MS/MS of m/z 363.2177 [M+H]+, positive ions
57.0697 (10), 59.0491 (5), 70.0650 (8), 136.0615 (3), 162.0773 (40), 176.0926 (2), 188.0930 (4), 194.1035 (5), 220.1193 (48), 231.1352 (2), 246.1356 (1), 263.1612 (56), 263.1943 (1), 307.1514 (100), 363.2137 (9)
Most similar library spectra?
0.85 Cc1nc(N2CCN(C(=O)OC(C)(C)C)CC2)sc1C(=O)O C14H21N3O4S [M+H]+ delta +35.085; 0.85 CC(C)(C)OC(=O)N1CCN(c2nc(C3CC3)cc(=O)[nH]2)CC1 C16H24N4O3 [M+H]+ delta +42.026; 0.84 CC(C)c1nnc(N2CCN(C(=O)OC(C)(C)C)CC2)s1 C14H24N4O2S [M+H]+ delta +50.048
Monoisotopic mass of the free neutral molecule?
362.2107
State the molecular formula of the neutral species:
C22H26N4O
The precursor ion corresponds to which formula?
C22H27N4O+
Determine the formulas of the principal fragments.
70.0650 C4H8N+; 57.0697 C4H9+
SMILES:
CCc1ccc(-c2cn3cc(C(=O)N4CCCN(C)CC4)ccc3n2)cc1
Putative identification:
1-[2-(4-ETHYLPHENYL)IMIDAZO[1,2-A]PYRIDINE-6-CARBONYL]-4-METHYL-1,4-DIAZEPANE
Instrument:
Orbitrap ID-X
Which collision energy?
merged NCE 15/20/60
